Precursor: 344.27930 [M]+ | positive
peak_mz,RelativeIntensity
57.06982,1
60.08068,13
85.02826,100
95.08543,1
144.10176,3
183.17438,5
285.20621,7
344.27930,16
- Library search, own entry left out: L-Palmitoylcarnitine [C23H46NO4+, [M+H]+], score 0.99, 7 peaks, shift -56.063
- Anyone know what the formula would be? C19H38NO4+
- Formula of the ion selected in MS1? C19H38NO4+
- Fragmentation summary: 285.20621 C16H29O4+; 85.02826 C4H5O2+; 60.08068 C3H10N+
- Anything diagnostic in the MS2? 85.02826 = acylcarnitine marker, 60.08068 = protonated trimethylamine
- Compound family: Fatty acid esters
- Natural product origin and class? Fatty acids > Fatty esters
- Which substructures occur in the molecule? carboxylic acid, ester, quaternary ammonium, long alkyl chain
- Compound: Lauroylcarnitine
- Elucidated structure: CCCCCCCCCCCC(=O)OC(CC(=O)O)C[N+](C)(C)C
- Genus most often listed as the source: Homo
- Instrument: Orbitrap ID-X
- Energy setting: NCE 30%
